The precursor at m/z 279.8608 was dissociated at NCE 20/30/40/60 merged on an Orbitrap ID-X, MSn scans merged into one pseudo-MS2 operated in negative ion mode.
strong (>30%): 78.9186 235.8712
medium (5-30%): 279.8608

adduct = [M-H]-
neutral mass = 280.8687
formula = C6H5Br2NO2
diagnostic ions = 78.9186 = bromide
rdbe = 4
name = 4,5-dibromo-1-methyl-1H-pyrrole-2-carboxylic acid
smiles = Cn1c(C(=O)O)cc(Br)c1Br
